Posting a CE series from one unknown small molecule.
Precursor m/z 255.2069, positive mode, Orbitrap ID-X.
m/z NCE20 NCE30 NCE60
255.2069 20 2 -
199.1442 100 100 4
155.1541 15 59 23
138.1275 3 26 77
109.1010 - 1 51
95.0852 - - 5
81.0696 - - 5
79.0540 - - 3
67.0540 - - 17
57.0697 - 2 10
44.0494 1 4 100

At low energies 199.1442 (C10H19N2O2+) dominates the spectrum; 44.0494 (C2H6N+) does so at high energies.
Q: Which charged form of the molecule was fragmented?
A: [M+H]+
Q: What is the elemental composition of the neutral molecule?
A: C14H26N2O2
Q: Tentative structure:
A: CC(C)(C)OC(=O)NC1CCCC12CCNCC2
